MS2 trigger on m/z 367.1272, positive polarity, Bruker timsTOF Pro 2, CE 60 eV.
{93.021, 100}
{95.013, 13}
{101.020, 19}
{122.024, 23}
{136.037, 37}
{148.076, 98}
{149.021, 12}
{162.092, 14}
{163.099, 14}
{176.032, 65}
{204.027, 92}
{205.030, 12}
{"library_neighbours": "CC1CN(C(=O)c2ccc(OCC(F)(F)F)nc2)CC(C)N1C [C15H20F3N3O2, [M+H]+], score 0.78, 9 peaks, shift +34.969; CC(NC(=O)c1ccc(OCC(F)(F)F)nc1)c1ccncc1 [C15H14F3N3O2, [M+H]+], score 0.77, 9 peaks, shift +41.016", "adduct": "[M+H]+", "formula": "C18H17F3N2O3", "fragments": "204.027 C8H5F3NO2+; 176.032 C7H5F3NO+; 162.092 C10H12NO+; 122.024 C6H4NO2+; 93.021 C5H3NO+", "groups": "amide, methoxy, benzene ring, pyridine, trifluoromethyl", "smiles": "COc1ccc2c(c1)CCCN2C(=O)c1ccc(OCC(F)(F)F)nc1", "name": "6-methoxy-1-[6-(2,2,2-trifluoroethoxy)pyridine-3-carbonyl]-1,2,3,4-tetrahydroquinoline"}
